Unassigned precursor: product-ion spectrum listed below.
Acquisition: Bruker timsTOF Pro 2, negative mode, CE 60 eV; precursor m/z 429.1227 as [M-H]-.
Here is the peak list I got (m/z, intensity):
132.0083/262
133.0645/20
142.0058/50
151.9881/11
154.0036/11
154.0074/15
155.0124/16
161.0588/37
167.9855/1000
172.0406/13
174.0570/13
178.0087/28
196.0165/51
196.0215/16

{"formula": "C22H23ClN2O5", "smiles": "CCOc1cc2c(cc1CNC(=O)CCn1c(=O)oc3cc(Cl)ccc31)OC(C)C2"}
